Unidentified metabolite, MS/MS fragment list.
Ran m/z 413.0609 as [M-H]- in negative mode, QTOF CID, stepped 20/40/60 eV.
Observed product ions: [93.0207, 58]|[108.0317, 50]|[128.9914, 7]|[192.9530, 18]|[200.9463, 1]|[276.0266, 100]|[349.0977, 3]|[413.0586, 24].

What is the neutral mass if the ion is [M-H]-? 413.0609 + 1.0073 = 414.0682 Da.
Accurate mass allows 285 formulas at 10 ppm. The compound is C15H16ClFN6O3S (+1.1 ppm, 10 rings plus double bonds).
The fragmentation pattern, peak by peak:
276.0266 C11H12ClFNO2S-, loss of C4H3N5O
192.9530 C6H3ClFO2S-, loss of C9H12N6O
128.9914 C6H3ClF-, loss of C9H12N6O3S
108.0317 C3H2N5-, loss of C12H13ClFNO3S
Substructures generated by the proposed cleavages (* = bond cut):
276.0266 *C(CC(C)C)NS(=O)(=O)c1ccc(F)c(Cl)c1
192.9530 *S(=O)(=O)c1ccc(F)c(Cl)c1
128.9914 *c1ccc(F)c(Cl)c1
Structure: CC(C)CC(NS(=O)(=O)c1ccc(F)c(Cl)c1)c1nc(-c2nnc[nH]2)no1 (C15H16ClFN6O3S).
